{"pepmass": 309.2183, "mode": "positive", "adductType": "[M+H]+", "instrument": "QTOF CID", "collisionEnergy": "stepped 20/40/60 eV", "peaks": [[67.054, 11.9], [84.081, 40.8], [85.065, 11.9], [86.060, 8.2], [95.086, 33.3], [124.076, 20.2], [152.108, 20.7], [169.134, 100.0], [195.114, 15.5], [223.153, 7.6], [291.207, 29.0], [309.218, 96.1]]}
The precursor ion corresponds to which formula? C17H29N2O3+. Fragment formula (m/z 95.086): C7H11+. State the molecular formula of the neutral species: C17H28N2O3. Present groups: amide; lactam; alcohol; piperidine. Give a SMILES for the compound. O=C(C(O)C1CCCCC1)N1CCC(N2CCCC2=O)CC1. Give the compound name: 1-[1-(2-cyclohexyl-2-hydroxyacetyl)piperidin-4-yl]pyrrolidin-2-one.
